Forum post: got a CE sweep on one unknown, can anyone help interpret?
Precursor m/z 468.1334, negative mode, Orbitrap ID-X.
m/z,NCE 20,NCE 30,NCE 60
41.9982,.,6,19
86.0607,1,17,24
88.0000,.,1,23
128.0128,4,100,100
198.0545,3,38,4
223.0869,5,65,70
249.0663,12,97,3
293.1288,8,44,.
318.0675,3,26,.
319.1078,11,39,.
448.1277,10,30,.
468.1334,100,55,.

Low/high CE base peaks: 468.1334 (C22H19F5N3O3-) / 128.0128 (C3H2F4N-).
Q: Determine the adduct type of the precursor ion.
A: [M-H]-
Q: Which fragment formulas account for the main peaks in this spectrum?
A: 448.1277 C22H18F4N3O3-, 249.0663 C7H10F5N2O2-, 198.0545 C7H8F4NO-, 128.0128 C3H2F4N-, 88.0000 C3F2N-, 86.0607 C4H8NO-, 41.9982 CNO-
Q: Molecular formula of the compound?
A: C22H20F5N3O3
Q: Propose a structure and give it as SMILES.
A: c12ccccc1-c1ccccc1C(NC(=O)C(C)(C)C(=O)NCC(F)(F)C(F)(F)F)C(=O)N2
